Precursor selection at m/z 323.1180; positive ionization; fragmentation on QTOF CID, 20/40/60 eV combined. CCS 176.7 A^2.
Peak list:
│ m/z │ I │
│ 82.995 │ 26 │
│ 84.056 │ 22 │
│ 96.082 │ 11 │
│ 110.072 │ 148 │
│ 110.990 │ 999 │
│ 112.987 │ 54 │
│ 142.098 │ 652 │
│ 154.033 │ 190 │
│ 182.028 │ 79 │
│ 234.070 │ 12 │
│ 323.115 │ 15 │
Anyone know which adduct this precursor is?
[M+H]+
Looking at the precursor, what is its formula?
C14H19N4O3S+
What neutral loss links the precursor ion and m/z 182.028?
C6H11N3O
MolecularFormula:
C14H18N4O3S
How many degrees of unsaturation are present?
8
Proposed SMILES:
COCCn1ccc(NC(=O)C(C)NC(=O)c2cccs2)n1
